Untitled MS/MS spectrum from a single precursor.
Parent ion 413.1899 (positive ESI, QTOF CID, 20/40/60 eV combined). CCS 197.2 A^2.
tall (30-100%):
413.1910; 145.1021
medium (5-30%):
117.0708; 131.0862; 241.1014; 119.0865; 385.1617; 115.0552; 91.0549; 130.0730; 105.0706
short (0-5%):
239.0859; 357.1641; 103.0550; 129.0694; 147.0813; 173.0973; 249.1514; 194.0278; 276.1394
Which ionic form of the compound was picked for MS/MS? [M+H]+. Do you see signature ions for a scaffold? 91.0549 = benzyl/tropylium. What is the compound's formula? C23H28N2O3S. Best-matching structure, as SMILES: Cc1cccc(C2(C(=O)N3CCc4c(cccc4S(=O)(=O)N(C)C)C3)CCC2)c1.
